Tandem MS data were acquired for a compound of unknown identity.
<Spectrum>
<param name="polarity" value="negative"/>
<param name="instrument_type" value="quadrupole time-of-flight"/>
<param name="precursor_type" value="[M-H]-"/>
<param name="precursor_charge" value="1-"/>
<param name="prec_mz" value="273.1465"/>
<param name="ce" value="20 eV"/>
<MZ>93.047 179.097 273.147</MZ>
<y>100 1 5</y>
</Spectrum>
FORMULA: C13H18N6O
SMILES: CC(C)c1nnc(CNC(=O)Nc2cccnc2)n1C
